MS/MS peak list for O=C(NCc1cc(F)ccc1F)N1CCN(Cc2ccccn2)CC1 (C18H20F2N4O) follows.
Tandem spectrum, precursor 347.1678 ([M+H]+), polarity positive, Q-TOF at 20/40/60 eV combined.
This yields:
70.065 3
84.068 3
92.050 9
99.092 11
121.077 2
127.036 4
135.092 12
176.119 2
178.135 100
204.114 3
347.168 4
CCS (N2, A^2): 168.5
